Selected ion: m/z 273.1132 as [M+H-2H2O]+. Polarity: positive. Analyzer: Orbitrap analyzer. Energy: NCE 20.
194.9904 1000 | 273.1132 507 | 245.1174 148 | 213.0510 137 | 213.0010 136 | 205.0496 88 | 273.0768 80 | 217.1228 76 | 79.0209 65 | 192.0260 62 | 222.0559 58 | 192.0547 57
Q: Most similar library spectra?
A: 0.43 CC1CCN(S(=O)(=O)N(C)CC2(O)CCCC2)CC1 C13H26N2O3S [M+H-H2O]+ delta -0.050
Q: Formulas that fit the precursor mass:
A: C10H21F4N2O2P (-2.0 ppm), C16H20O6 (+3.5 ppm), C12H19F3N4S (-3.9 ppm), C14H17FN4O3 (-4.6 ppm); 20 CHNOPSFCl formulas within 5 ppm
Q: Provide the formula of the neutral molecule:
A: C16H20O6
Q: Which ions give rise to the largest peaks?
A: 245.1174 C15H17O3+; 217.1228 C14H17O2+; 205.0496 C11H9O4+
Q: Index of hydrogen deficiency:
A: 7
Q: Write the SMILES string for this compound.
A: COc1cc(OC)c2c(=O)oc(CC(O)CC(C)O)cc2c1
